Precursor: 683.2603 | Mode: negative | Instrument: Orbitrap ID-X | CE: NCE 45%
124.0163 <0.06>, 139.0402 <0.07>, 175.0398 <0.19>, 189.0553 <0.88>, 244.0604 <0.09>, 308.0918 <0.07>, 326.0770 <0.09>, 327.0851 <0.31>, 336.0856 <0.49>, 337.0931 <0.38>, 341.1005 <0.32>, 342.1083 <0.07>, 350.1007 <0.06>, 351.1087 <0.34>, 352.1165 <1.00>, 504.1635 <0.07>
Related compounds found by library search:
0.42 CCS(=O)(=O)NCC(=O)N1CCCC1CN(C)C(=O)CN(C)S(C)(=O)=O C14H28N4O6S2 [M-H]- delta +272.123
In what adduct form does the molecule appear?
[M-H]-
Best-fit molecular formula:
C38H40N2O10
To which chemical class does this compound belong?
Lignans, neolignans and related compounds > Aryltetralin lignans
Identified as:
C38H40N2O10
SMILES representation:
COc1cc(C2c3c(cc(OC)c(O)c3OC)C=C(C(=O)NCCc3ccc(O)cc3)C2C(=O)NCCc2ccc(O)cc2)cc(OC)c1O
Reported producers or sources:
Monascus pilosus, Litsea hypophaea
